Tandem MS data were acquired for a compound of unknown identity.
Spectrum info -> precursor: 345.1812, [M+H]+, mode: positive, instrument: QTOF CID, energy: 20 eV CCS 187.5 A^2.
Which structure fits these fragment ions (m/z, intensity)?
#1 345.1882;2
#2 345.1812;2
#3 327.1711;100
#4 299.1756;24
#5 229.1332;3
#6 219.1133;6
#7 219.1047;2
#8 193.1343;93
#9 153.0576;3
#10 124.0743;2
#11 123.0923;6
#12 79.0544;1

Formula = C19H24N2O4
Smiles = CCCC(=O)Nc1cccc(NC(=O)C2CC=CCC2C(=O)O)c1C
